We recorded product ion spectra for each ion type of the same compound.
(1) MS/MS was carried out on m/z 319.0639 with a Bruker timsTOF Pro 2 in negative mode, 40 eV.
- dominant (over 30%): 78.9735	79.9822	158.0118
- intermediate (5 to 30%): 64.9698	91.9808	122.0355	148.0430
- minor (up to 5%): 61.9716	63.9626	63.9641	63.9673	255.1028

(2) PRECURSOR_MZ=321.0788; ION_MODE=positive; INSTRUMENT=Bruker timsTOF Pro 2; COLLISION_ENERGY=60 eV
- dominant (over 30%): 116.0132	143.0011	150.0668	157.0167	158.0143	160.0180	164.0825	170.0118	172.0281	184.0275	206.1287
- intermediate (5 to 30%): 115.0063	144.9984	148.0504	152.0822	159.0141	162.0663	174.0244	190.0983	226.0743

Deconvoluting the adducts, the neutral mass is 320.0712 from 319.0639 as [M-H]-; 320.0715 from 321.0788 as [M+H]+.
FORMULA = C11H17ClN4O3S
FRAGMENTS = from the [M-H]- precursor, 158.0118 C5H5ClN3O-; 91.9808 CH2NO2S-; 79.9822 H2NO2S-; 78.9735 HNO2S-; 64.9698 HO2S-
SMILES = COc1ncc(Cl)c(N2CC(C)C(CS(N)(=O)=O)C2)n1
